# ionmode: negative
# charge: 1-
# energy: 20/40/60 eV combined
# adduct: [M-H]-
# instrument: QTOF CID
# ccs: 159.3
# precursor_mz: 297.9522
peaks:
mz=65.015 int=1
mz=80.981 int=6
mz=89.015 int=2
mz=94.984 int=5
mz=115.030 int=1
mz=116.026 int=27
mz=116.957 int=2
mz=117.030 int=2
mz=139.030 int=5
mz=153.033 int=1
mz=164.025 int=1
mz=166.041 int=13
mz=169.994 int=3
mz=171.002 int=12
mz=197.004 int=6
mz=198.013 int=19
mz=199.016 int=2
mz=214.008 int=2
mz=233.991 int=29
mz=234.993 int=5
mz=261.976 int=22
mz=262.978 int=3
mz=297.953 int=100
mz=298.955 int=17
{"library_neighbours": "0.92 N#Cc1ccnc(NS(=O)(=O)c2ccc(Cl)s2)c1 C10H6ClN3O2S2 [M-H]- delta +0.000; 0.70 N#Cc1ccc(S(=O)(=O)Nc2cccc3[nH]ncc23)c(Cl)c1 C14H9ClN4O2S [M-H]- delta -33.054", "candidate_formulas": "C10H6ClN3O2S2 (+1.6 ppm), C5H12ClFNO4PS2 (-7.7 ppm), C10H3ClFN3O3S (+9.1 ppm), C9H3FN3O4PS (+9.7 ppm); 44 CHNOPSFCl formulas within 10 ppm", "formula": "C10H6ClN3O2S2", "fragments": "261.976 C10H4N3O2S2-, 116.026 C6H2N3-, 80.981 C4HS-", "groups": "nitrile; sulfonamide; pyridine; thiophene; aryl chloride", "smiles": "N#Cc1cccnc1NS(=O)(=O)c1ccc(Cl)s1", "name": "5-chloro-N-(3-cyanopyridin-2-yl)thiophene-2-sulfonamide"}
